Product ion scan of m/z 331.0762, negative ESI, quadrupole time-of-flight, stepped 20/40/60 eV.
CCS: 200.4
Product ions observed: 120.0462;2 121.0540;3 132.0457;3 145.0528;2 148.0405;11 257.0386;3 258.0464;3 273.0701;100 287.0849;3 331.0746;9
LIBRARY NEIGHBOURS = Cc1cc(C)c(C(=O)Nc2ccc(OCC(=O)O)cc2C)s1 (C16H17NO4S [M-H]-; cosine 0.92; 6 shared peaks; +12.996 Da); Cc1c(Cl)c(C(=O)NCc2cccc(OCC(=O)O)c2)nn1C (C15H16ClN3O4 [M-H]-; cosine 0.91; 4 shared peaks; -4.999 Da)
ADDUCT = [M-H]-
FORMULA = C16H16N2O4S
NEUTRAL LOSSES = CO2 (carbon dioxide) to 287.0849
SMILES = c1cc(NC(=O)c2csc(C3CC3)n2)c(C)cc1OCC(=O)O
